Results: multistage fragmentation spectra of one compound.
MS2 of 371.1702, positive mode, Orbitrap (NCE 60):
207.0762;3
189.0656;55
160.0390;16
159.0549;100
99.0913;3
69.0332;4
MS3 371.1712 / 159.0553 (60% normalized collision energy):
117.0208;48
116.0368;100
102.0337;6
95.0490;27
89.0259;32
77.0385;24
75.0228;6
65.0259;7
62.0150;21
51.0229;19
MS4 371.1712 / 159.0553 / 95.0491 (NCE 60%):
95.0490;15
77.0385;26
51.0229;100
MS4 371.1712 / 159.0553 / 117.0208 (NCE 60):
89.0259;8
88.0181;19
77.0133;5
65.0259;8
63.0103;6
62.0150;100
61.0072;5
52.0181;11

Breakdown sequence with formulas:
C19H23N4O4+, minus C10H16N2O3 gives C9H7N2O+, minus C3N2 gives C6H7O+
C19H23N4O4+, minus C10H16N2O3 gives C9H7N2O+, minus C2H4N gives C7H3NO+
The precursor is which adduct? [M+H]+. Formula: C19H22N4O4. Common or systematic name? 3-[2-(4-cyclopropanecarbonylpiperazin-1-yl)-2-oxoethyl]-7-methoxy-3,4-dihydroquinazolin-4-one. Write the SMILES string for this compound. COc1ccc2c(=O)n(CC(=O)N3CCN(C(=O)C4CC4)CC3)cnc2c1.
